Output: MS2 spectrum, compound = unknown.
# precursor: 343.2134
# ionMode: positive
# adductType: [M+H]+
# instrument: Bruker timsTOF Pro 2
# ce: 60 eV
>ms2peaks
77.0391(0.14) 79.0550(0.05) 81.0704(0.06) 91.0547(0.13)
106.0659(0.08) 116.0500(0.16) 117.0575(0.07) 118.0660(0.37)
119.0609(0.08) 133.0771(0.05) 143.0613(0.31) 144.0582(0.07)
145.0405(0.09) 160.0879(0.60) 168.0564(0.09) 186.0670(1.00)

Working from [M+H]+: M = 343.2134 - 1.0073 = 342.2061 Da.
Accurate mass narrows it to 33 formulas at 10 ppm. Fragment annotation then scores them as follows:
C19H26N4O2 +1.6 ppm, 98%
C12H23FN10O +6.1 ppm, 56%
C17H25F3N4 +8.7 ppm, 83%
C14H24F2N8 -9.0 ppm, 54%
C15H22N10 +9.4 ppm, 63%
Highest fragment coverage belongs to C19H26N4O2, which deviates by +1.6 ppm and has RDBE 9.
My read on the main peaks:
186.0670 C10H8N3O+, loss of C9H19NO
168.0564 C10H6N3+, loss of C9H21NO2
160.0879 C9H10N3+, loss of C10H17NO2
143.0613 C9H7N2+, loss of C10H20N2O2
119.0609 C7H7N2+, loss of C12H20N2O2
106.0659 C7H8N+, loss of C12H19N3O2
81.0704 C6H9+, loss of C13H18N4O2
79.0550 C6H7+, loss of C13H20N4O2
77.0391 C6H5+, loss of C13H22N4O2; phenyl
In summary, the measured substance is O=C(Nc1cc(-c2ccccc2)nn1C(C)C)NC1CCC(O)CC1, of composition C19H26N4O2.
